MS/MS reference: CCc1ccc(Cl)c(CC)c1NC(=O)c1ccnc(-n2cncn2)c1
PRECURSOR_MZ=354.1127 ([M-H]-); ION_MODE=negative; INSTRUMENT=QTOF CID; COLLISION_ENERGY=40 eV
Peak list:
68.0256 40 C2H2N3-
145.0525 100 C7H5N4-
193.0303 2
208.0539 9 C11H11ClNO-
336.1021 3 C18H15ClN5-
354.1126 5 C18H17ClN5O-
